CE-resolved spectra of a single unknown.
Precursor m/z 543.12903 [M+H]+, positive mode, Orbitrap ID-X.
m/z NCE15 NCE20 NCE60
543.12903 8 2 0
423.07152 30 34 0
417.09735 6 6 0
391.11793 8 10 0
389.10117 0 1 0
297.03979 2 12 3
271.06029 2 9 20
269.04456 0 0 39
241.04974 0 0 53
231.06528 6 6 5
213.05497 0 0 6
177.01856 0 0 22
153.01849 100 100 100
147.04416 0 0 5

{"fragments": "423.07152 C22H15O9+; 297.03979 C16H9O6+; 271.06029 C15H11O5+; 269.04456 C15H9O5+; 241.04974 C14H9O4+; 177.01856 C9H5O4+; 153.01849 C7H5O4+", "formula": "C30H22O10", "np_class": "Shikimates and Phenylpropanoids > Flavonoids > Flavanones", "smiles": "O=C1CC(c2ccc(O)cc2)Oc2c1c(O)cc(O)c2C1C(=O)c2c(O)cc(O)cc2OC1c1ccc(O)cc1", "main_genus": "Garcinia"}
